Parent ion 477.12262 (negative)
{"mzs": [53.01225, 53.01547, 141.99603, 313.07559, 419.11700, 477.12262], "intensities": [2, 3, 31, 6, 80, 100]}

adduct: [M-H]-
formula: C24H22N4O5S
class: Organoheterocyclic compounds > Azoles > Pyrazoles
smiles: O=C(O)COc1cccc(CN(Cc2ccc(-n3cccn3)cc2)S(=O)(=O)c2cccnc2)c1
name: Taprenepag
instrument: Orbitrap ID-X
collision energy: NCE 20%
